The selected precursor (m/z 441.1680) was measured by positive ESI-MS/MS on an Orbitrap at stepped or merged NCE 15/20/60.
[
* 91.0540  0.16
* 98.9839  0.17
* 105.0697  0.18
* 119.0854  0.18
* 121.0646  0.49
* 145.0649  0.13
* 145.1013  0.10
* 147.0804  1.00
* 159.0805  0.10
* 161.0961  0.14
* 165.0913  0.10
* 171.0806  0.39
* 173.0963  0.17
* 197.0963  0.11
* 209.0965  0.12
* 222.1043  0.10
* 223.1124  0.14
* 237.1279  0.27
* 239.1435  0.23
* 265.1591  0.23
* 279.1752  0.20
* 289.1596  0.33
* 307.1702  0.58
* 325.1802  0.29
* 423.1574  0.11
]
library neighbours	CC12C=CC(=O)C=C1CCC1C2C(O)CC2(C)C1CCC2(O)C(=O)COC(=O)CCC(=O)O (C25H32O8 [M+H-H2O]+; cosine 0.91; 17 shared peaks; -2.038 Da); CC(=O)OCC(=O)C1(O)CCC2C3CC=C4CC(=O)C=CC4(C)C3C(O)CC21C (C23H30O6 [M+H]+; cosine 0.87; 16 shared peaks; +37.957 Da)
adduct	[M+H]+
formula	C21H29O8P
precursor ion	C21H30O8P+
name	Prednisolone phosphate
smiles	CC12C=CC(=O)C=C1CCC1C2C(O)CC2(C)C1CCC2(O)C(=O)COP(=O)(O)O
